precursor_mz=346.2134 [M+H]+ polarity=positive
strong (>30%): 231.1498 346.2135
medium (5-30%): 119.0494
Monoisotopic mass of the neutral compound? 345.2052
Anyone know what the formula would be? C19H27N3O3
Composition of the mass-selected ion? C19H28N3O3+
Proposed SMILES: Cc1ccccc1C(=O)N1CCN(C(C)C(=O)N2CCOCC2)CC1
Which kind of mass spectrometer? Bruker timsTOF Pro 2
Which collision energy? 20 eV
CCS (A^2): 189.7
